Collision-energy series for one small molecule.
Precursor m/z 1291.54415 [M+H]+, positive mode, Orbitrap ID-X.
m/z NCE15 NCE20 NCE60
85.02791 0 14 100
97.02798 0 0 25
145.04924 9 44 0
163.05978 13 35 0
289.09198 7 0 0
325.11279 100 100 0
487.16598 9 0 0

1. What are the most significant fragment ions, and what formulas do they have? 163.05978 C6H11O5+, 145.04924 C6H9O4+, 97.02798 C5H5O2+, 85.02791 C4H5O2+
2. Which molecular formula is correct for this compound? C56H90O33
3. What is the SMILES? C12CCC34CC(=C)C(OC5OC(CO)C(O)C(OC6OC(CO)C(O)C(O)C6O)C5OC5OC(CO)C(O)C(O)C5O)(CCC3C1(C)CCCC2(C)C(=O)OC1OC(CO)C(O)C(OC2OC(CO)C(O)C(O)C2O)C1OC1OC(CO)C(O)C(O)C1O)C4
4. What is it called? Rebaudioside m
